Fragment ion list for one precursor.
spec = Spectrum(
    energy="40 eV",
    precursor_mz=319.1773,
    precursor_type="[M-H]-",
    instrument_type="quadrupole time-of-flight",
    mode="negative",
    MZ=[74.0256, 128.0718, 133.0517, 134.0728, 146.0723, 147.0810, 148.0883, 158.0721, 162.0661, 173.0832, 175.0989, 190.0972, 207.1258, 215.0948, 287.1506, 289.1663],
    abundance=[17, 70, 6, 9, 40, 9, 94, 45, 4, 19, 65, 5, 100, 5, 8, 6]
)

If [M-H]- is correct, the neutral compound is 319.1773 + 1.0073 = 320.1846 Da.
Note: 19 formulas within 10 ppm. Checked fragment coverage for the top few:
C16H24N4O3 -0.8 ppm, 100%
C14H29N2O4P -6.0 ppm, 98%
C15H29ClN2O3 -6.5 ppm, 86%
C12H20N10O +7.6 ppm, 97%
C14H21FN8 -8.6 ppm, 80%
Of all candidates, C16H24N4O3 explains the product ions best (-0.8 ppm, RDBE 7).
Reading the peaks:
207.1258 C10H15N4O-, loss of C6H8O2
175.0989 C9H11N4-, loss of C7H12O3
173.0832 C9H9N4-, loss of C7H14O3
158.0721 C9H8N3-, loss of C7H15NO3
148.0883 C8H10N3-, loss of C8H13NO3
146.0723 C8H8N3-, loss of C8H15NO3
128.0718 C6H10NO2-, loss of C10H13N3O
Matched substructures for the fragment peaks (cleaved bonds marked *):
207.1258 *N1CC(OC)CC1c1nc(C2CC2)n[nH]1
175.0989 *C1CC(c2nc(C3CC3)n[nH]2)N(*)C1
173.0832 *C1CC(c2nc(C3CC3)n[nH]2)N(*)C1
Note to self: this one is COC1CC(c2nc(C3CC3)n[nH]2)N(C(=O)COCC2CC2)C1, C16H24N4O3.
